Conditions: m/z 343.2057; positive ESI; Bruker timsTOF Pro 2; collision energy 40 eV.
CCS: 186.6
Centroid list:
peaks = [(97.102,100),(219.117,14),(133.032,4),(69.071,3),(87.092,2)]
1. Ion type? [M+H]+
2. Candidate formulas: C17H30N2O3S (+2.1 ppm), C15H32FO5P (+3.8 ppm), C13H30N2O8 (-5.2 ppm); 38 CHNOPSFCl formulas within 10 ppm
3. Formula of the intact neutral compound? C17H30N2O3S
4. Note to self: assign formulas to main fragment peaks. 133.032 C5H9O2S+; 97.102 C7H13+
5. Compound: 4-[4-(1-ethylcyclopentanecarbonyl)piperazin-1-yl]-1lambda6-thiane-1,1-dione
6. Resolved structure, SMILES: CCC1(C(=O)N2CCN(C3CCS(=O)(=O)CC3)CC2)CCCC1
